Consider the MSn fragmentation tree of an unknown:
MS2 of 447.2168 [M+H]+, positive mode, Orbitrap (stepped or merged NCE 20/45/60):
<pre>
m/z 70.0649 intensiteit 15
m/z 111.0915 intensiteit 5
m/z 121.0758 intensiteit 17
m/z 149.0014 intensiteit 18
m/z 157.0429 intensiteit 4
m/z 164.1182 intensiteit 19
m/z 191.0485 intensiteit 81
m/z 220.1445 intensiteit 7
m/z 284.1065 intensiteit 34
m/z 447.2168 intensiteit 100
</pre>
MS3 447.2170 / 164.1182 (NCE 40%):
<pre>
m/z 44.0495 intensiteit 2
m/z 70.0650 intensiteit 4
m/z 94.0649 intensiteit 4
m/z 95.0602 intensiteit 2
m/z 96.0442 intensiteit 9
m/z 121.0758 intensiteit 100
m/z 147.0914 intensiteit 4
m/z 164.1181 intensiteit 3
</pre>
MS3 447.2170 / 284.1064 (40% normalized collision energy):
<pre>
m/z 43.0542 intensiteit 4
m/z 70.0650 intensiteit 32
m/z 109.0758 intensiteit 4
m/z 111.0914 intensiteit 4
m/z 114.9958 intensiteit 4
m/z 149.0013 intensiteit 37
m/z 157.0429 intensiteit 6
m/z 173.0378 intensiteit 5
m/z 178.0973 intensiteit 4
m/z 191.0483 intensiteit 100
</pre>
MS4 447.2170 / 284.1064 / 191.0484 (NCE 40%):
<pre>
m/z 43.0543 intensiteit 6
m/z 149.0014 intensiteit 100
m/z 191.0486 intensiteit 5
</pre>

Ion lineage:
C21H31N6O3S+, minus C12H17N3O3S gives C9H14N3+
C21H31N6O3S+, minus C9H13N3 gives C12H18N3O3S+, minus C6H7N gives C6H11N2O3S+
So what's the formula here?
C21H30N6O3S
What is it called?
1-(1-{[1-(PROPAN-2-YL)-1H-IMIDAZOL-4-YL]SULFONYL}PIPERIDINE-3-CARBONYL)-4-(PYRIDIN-2-YL)PIPERAZINE
Deduced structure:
n1(C(C)C)cnc(S(=O)(=O)N2CCCC(C(=O)N3CCN(c4ccccn4)CC3)C2)c1
